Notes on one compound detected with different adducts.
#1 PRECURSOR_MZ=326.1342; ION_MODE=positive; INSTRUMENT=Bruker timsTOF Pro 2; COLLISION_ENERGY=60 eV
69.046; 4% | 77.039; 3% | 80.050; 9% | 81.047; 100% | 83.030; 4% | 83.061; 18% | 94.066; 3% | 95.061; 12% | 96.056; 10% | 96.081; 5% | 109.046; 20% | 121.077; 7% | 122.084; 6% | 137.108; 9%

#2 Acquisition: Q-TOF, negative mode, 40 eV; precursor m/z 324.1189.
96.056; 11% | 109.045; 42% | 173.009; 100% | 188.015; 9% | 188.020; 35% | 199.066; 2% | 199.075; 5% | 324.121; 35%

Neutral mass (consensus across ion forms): 325.1269 from 326.1342 as [M+H]+, 325.1262 from 324.1189 as [M-H]-
{"formula": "C15H20FN3O2S", "fragments": "from the [M+H]+ precursor, 137.108 C8H13N2+; 122.084 C7H10N2+; 109.046 C7H6F+; 83.061 C4H7N2+; 69.046 C3H5N2+", "smiles": "Cc1ccc(S(=O)(=O)NCc2nccn2CC(C)C)cc1F"}
